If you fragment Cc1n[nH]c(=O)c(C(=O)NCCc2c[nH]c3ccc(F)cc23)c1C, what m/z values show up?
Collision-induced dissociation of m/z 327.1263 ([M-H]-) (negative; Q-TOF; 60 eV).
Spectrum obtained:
strong (>30%): 123.0560 177.0826
medium (5-30%): 79.0199 114.0346 147.0492 148.0502
